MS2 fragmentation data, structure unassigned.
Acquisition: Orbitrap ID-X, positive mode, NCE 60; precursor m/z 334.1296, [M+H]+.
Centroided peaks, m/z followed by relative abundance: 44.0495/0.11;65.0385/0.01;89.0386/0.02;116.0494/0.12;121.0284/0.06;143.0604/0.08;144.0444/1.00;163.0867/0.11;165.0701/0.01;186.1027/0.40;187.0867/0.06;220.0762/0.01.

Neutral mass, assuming [M+H]+: 334.1296 - 1.0073 = 333.1223 Da.
29 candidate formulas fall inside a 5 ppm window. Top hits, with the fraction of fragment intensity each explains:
C18H15N5O2 -0.8 ppm, 100%
C9H17FN9O2P -1.1 ppm, 100%
C13H16ClN9 +1.8 ppm, 97%
C13H15F4N5O +3.2 ppm, 96%
C15H16FN5O3 -4.2 ppm, 99%
Parsimony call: C18H15N5O2 (-0.8 ppm, RDBE 14) beats C9H17FN9O2P, which covers the fragments equally but needs more heteroatom kinds.
Fragment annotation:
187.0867 C11H11N2O+, loss of C7H5N3O
144.0444 C9H6NO+, loss of C9H10N4O
143.0604 C9H7N2+, loss of C9H9N3O2
116.0494 C8H6N+, loss of C10H10N4O2
44.0495 C2H6N+, loss of C16H10N4O2
Fragments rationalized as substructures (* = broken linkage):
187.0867 *CCNC(=O)c1c[nH]c2ccccc12
144.0444 *C(=O)c1c[nH]c2ccccc12
116.0494 *c1c[nH]c2ccccc12
Record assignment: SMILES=O=C(NCCn1nnc2ccccc2c1=O)c1c[nH]c2ccccc12; formula=C18H15N5O2
